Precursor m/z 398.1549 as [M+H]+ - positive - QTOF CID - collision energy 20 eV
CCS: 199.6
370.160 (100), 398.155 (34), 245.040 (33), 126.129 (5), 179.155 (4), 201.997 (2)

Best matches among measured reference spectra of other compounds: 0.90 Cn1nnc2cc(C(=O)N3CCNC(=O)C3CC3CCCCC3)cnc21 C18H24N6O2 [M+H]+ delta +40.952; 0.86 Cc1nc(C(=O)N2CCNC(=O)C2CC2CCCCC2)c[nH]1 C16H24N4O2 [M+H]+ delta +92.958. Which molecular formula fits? C18H24FN3O4S. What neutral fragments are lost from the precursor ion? CO (carbon monoxide) to 370.160. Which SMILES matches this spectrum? NS(=O)(=O)c1ccc(C(=O)N2CCNC(=O)C2CC2CCCCC2)c(F)c1.
